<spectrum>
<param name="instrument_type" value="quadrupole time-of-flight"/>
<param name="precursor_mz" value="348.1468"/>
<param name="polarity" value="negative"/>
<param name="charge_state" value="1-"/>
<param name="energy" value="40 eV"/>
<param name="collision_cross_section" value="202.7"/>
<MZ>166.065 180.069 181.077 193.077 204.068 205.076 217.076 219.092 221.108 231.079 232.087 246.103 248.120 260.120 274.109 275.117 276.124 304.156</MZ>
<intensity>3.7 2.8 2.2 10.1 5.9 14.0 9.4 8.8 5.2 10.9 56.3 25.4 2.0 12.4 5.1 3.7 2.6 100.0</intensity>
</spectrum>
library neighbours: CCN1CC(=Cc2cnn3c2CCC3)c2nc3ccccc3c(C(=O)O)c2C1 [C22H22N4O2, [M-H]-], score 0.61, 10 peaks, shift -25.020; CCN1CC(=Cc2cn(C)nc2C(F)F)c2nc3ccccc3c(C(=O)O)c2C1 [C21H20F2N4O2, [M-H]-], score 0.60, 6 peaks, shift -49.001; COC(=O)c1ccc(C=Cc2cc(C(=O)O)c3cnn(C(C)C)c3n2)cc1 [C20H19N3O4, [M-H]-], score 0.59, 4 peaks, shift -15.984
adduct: [M-H]-
neutral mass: 349.1539
formula: C19H19N5O2
fragments: 304.156 C18H18N5-; 246.103 C16H12N3-; 232.087 C15H10N3-; 205.076 C14H9N2-; 193.077 C13H9N2-
smiles: CCN1CC(=Cc2cnnn2C)c2nc3ccccc3c(C(=O)O)c2C1
